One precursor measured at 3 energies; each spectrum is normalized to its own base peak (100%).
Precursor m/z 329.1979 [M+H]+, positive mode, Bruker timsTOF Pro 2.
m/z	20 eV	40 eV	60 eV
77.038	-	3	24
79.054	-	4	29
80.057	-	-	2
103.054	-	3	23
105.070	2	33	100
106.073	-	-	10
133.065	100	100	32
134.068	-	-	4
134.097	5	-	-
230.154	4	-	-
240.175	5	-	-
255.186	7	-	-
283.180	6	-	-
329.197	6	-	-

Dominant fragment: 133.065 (C9H9O+) at low energy, 105.070 (C8H9+) at high energy.
FRAGMENTS	133.065 C9H9O+, 105.070 C8H9+, 103.054 C8H7+, 79.054 C6H7+, 77.038 C6H5+
FORMULA	C18H24N4O2
NAME	N-[(1S,2R)-2-[4-(hydroxymethyl)-1H-1,2,3-triazol-1-yl]cyclohexyl]-2,4-dimethylbenzamide
SMILES	Cc1ccc(C(=O)NC2CCCCC2n2cc(CO)nn2)c(C)c1
